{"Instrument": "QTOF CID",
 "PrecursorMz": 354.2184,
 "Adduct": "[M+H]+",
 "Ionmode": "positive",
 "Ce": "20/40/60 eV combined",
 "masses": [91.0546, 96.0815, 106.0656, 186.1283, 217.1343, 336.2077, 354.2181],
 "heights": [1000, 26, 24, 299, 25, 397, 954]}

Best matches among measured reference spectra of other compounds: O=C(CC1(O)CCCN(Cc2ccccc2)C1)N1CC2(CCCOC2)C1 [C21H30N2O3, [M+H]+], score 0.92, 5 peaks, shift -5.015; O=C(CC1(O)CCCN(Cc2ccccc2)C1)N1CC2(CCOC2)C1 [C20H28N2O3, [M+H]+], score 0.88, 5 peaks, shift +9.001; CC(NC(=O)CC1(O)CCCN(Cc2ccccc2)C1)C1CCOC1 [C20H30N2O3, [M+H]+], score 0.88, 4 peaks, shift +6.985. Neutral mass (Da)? 353.2103. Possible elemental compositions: C21H27N3O2 (+2.3 ppm), C19H32NO3P (-2.4 ppm), C16H25F2N7 (-8.0 ppm), C19H26F3N3 (+9.2 ppm); 31 CHNOPSFCl formulas within 10 ppm. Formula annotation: C21H27N3O2. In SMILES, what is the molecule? c1cc(CNC(=O)CC2(O)CCCN(Cc3ccccc3)C2)c(C)cn1.
